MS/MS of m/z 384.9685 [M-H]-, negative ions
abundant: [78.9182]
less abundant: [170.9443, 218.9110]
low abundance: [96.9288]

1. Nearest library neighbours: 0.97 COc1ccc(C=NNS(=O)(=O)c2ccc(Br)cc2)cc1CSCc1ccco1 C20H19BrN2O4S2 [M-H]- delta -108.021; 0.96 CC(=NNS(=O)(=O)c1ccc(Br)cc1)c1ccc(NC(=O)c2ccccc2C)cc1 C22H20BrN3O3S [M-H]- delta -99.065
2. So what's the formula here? C14H15BrN2O2S2
3. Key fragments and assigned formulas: 218.9110 C6H4BrO2S-; 78.9182 Br-
4. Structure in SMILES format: c1cc(Br)ccc1S(=O)(=O)NN=C(c1cccs1)C(C)C
5. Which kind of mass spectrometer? Orbitrap ID-X
6. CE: NCE 60
